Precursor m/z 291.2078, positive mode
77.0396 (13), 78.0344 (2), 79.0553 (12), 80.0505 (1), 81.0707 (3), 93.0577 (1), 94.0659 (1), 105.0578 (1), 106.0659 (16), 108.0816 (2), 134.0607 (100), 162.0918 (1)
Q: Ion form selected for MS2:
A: [M+H]+
Q: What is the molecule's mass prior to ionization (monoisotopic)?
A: 290.1994
Q: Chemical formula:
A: C17H26N2O2
Q: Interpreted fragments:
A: 134.0607 C8H8NO+, 106.0659 C7H8N+, 81.0707 C6H9+, 79.0553 C6H7+, 77.0396 C6H5+
Q: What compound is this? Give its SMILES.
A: C(=O)(c1ccn(C)c1C1CCC1)N(C)C1CCCCC1O
Q: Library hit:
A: 2-cyclobutyl-N-[(1R,2R)-2-hydroxycyclohexyl]-N,1-dimethyl-1H-pyrrole-3-carboxamide
Q: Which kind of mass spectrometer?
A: Bruker timsTOF Pro 2
Q: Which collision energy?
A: 60 eV
